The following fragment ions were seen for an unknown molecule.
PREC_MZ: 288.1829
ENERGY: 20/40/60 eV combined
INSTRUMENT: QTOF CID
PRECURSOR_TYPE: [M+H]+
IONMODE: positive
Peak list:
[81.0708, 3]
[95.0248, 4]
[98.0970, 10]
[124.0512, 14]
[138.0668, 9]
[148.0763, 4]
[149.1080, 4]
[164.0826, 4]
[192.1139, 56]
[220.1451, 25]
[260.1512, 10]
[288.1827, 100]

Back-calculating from [M+H]+, 288.1829 - 1.0073 yields a neutral mass of 287.1756 Da.
Q: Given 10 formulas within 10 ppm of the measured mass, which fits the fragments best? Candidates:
C12H22FN5O2 -0.5 ppm, 29%
C13H26N3O2P -2.2 ppm, 29%
C15H21N5O +3.5 ppm, 98%
C12H25N5OS -8.2 ppm, 29%
Best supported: C15H21N5O, mass error +3.5 ppm, RDBE 8.
My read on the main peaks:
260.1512 C13H18N5O+, loss of ethylene (C2H4)
220.1451 C12H18N3O+, loss of C3H4N2
192.1139 C10H14N3O+, loss of C5H8N2
164.0826 C8H10N3O+, loss of C7H12N2
149.1080 C9H13N2+, loss of C6H9N3O
138.0668 C6H8N3O+, loss of C9H14N2
124.0512 C5H6N3O+, loss of C10H16N2
98.0970 C6H12N+, loss of C9H10N4O
95.0248 C4H3N2O+, loss of C11H19N3
Likely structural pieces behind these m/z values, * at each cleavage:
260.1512 *Oc1cc(N2CCC(Cn3cccn3)CC2)ncn1
220.1451 *CC1CCN(c2cc(OCC)ncn2)CC1
149.1080 *CCC(CC*)Cn1cccn1
138.0668 *N(*)c1cc(OCC)ncn1
So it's CCOc1cc(N2CCC(Cn3cccn3)CC2)ncn1, which fits C15H21N5O.
